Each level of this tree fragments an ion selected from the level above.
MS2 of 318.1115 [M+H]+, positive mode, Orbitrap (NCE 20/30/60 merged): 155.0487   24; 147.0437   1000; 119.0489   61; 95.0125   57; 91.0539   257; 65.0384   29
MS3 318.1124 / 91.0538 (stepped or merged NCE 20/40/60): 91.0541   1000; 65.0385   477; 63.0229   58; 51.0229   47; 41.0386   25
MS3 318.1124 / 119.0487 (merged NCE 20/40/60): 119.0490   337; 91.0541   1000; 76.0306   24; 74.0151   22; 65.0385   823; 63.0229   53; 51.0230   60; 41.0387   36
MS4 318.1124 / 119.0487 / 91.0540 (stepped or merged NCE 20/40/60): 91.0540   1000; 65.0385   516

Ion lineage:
C20H16NO3+, minus C13H9NO3 gives C7H7+
C20H16NO3+, minus C12H9NO2 gives C8H7O+, minus CO gives C7H7+
Q: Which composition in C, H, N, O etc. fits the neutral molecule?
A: C20H15NO3
Q: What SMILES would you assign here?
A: O=C(NCc1ccc(-c2ccoc2)o1)c1cccc2ccccc12
